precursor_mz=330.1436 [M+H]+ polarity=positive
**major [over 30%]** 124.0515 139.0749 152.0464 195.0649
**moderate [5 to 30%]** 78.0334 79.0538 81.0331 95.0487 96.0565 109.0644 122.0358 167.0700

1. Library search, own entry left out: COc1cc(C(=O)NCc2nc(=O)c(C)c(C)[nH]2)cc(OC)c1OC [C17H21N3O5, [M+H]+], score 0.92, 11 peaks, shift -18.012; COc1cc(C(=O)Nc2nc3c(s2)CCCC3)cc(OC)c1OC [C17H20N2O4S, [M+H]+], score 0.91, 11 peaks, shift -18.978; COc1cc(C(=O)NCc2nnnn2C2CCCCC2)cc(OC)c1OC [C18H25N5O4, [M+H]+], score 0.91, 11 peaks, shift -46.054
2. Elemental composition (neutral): C17H19N3O4
3. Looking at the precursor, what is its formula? C17H20N3O4+
4. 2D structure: COc1cc(C(=O)NN=C(C)c2cccnc2)cc(OC)c1OC
5. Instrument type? Orbitrap ID-X
6. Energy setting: 60% (normalized)
